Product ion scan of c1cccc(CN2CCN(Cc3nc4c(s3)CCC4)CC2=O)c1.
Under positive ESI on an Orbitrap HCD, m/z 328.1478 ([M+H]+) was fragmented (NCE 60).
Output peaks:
91.0538=13 [C7H7+]  94.0647=2  97.0102=16  111.0258=3  138.0367=100 [C7H8NS+]
